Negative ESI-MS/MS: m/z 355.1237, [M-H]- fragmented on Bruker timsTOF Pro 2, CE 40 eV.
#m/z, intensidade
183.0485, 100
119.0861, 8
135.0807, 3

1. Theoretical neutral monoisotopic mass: 356.1307
2. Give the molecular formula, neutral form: C18H20N4O2S
3. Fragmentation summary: 183.0485 C9H11O2S-, 119.0861 C9H11-
4. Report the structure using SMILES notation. CC(C)c1ccccc1S(=O)(=O)Nc1cn(Cc2ccccc2)nn1
